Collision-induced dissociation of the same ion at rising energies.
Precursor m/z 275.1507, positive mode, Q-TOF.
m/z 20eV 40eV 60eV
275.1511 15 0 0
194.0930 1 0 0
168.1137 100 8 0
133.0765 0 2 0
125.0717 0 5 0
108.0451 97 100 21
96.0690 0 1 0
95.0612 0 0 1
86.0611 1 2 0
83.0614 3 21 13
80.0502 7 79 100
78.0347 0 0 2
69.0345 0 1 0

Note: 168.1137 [C8H14N3O+] is the top peak at low CE, replaced by 80.0502 [C5H6N+] once the energy is high.
{"adduct": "[M+H]+", "formula": "C14H18N4O2", "smiles": "Cc1cnn(C2C(O)CC2NC(=O)Cc2ccc[nH]2)c1", "name": "N-[(1S,2R,3R)-3-hydroxy-2-(4-methyl-1H-pyrazol-1-yl)cyclobutyl]-2-(1H-pyrrol-2-yl)acetamide"}
